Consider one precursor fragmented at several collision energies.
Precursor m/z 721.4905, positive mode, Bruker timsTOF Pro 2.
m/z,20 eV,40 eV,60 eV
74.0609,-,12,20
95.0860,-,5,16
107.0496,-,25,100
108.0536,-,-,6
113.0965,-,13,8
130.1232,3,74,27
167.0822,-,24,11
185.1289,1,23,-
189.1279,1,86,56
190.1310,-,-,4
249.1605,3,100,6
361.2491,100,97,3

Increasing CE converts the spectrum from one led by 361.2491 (C21H33N2O3+) to one led by 107.0496 (C7H7O+).
adduct	[2M+H]+
formula	C21H32N2O3
smiles	CC1(C)CC(NC(=O)NCc2ccc(OC3CCCCC3)cc2)CCO1
